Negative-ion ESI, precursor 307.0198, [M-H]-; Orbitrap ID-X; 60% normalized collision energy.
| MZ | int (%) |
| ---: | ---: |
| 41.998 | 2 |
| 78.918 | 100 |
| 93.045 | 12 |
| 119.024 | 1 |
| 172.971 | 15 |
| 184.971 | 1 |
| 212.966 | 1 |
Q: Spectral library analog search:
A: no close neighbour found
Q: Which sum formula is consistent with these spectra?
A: C12H13BrN4O
Q: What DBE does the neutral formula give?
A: 8
Q: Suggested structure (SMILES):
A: c1ccc(NC(=O)Cn2nc(C)c(Br)c2C)cn1
Q: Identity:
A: 2-(4-bromo-3,5-dimethyl-1H-pyrazol-1-yl)-N-(3-pyridinyl)acetamide
